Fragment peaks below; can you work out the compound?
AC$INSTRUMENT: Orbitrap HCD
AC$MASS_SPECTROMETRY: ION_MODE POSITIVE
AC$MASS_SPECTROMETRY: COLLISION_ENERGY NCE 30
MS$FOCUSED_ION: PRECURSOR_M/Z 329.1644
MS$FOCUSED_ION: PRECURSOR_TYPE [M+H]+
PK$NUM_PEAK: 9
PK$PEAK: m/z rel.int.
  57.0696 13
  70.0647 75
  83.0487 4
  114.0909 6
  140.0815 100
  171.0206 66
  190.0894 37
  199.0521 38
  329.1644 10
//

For [M+H]+ the neutral molecule weighs 329.1644 - 1.0073 = 328.1571.
Elemental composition C14H24N4O3S (+0.6 ppm, RDBE 5), picked from 21 formulas within 5 ppm.
Here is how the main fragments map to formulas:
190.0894 C8H16NO2S+, loss of C6H9N3O
140.0815 C6H10N3O+, loss of C8H15NO2S
70.0647 C4H8N+, loss of C10H17N3O3S; pyrrolinium (proline/pyrrolidine immonium)
57.0696 C4H9+, loss of C10H16N4O3S; butyl cation
Interpreted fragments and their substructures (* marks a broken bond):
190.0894 *C1CCN(S(=O)(=O)CCCC)C1
140.0815 *Oc1ccc(N(C)C)nn1
70.0647 *C1CCN(*)C1
57.0696 *CCCC
The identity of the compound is CCCCS(=O)(=O)N1CCC(Oc2ccc(N(C)C)nn2)C1, formula C14H24N4O3S.
